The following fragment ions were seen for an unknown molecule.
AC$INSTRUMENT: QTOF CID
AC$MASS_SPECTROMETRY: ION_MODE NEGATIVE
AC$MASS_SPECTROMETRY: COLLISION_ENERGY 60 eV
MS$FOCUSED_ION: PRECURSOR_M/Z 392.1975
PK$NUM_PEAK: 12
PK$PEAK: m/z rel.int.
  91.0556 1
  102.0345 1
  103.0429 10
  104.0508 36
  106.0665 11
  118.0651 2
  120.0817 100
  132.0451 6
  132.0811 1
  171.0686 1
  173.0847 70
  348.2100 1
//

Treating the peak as [M-H]- leaves a neutral of 392.1975 + 1.0073 = 393.2048 Da.
Accurate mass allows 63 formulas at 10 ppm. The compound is C23H27N3O3 (-1.2 ppm, 12 rings plus double bonds).
Assigned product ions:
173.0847 C11H11NO-, loss of C12H15N2O2
120.0817 C8H10N-, loss of C15H16N2O3
106.0665 C7H8N-, loss of C16H18N2O3
104.0508 C7H6N-, loss of C16H20N2O3
103.0429 C7H5N-, loss of C16H21N2O3
Substructures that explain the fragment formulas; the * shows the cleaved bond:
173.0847 *Cc1ccc(NC(=O)C2(*)CC2)cc1
The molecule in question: 1-[(4-{[4-(3-methylphenyl)piperazin-1-yl]methyl}phenyl)carbamoyl]cyclopropane-1-carboxylic acid (C23H27N3O3), SMILES Cc1cccc(N2CCN(Cc3ccc(NC(=O)C4(C(=O)O)CC4)cc3)CC2)c1.
